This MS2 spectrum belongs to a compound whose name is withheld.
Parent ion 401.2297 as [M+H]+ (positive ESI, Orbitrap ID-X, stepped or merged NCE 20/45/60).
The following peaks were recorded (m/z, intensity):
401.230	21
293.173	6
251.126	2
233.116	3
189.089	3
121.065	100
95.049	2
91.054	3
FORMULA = C20H28N6O3
SMILES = COc1ccc(CNc2nc(N(CCO)CCO)nc3c2ncn3C(C)C)cc1
